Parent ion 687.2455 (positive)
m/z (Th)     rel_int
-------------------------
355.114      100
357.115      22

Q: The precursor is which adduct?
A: [2M+Na]+
Q: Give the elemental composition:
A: C19H16N4O2
Q: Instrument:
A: Bruker timsTOF Pro 2
Q: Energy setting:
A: 40 eV
Q: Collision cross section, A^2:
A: 229.1
